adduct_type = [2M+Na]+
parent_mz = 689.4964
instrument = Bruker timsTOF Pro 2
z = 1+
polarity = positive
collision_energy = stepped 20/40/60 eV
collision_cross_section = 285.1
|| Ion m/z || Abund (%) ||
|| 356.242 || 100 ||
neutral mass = 333.2529
formula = C18H31N5O
fragments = 356.242 C18H31N5NaO+
